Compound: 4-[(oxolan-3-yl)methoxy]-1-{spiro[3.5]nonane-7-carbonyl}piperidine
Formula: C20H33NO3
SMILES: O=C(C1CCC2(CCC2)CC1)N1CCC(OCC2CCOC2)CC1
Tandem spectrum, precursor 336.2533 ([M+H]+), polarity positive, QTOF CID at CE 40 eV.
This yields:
Mass, RelativeIntensity, assignment
67.055, 14, C5H7+
79.055, 10, C6H7+
81.070, 100, C6H9+
84.081, 96, C5H10N+
95.086, 3, C7H11+
123.118, 30, C9H15+
186.149, 26, C10H20NO2+
234.186, 3, C15H24NO+
